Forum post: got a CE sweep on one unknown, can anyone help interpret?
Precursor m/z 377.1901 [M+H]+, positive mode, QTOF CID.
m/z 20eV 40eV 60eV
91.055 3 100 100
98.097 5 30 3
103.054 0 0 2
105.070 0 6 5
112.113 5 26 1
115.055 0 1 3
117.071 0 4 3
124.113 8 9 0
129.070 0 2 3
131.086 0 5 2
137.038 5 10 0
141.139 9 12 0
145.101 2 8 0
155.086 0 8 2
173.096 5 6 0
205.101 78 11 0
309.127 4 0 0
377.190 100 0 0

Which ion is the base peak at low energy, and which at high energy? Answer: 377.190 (C20H29N2O3S+) and 91.055 (C7H7+), respectively.
FRAGMENTS	205.101 C8H17N2O2S+; 112.113 C7H14N+; 98.097 C6H12N+; 91.055 C7H7+
FORMULA	C20H28N2O3S
SMILES	O=C(CC1CC(c2ccccc2)C1)N1CC(S(=O)(=O)NC2CCCC2)C1
